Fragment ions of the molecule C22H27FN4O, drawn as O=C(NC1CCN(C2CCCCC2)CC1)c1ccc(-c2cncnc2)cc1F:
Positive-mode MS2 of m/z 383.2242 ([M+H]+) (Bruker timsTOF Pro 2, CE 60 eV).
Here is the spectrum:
strong (>30%): 201.0467 [C11H6FN2O+]
medium (5-30%): 84.0815 [C5H10N+] 146.0411 [C9H5FN+] 218.0733 [C11H9FN3O+]
weak (<5%): 82.0658 [C5H8N+] 83.0860 [C6H11+] 126.0345 166.1598 [C11H20N+] 173.0516 [C10H6FN2+]
